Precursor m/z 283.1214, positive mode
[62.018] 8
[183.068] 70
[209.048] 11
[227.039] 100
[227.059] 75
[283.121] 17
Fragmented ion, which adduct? [M+H]+. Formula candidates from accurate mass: C14H19ClN2O2 (+2.2 ppm), C12H24ClO3P (-3.7 ppm), C10H12F2N8 (-4.2 ppm); 12 CHNOPSFCl formulas within 5 ppm. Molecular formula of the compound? C14H19ClN2O2. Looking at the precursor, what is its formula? C14H20ClN2O2+. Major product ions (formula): 227.059 C10H12ClN2O2+, 209.048 C10H10ClN2O+, 183.068 C9H12ClN2+. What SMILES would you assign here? CC(C)(C)OC(=O)N1CCc2cc(N)c(Cl)cc2C1. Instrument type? Orbitrap ID-X. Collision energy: 20% (normalized).
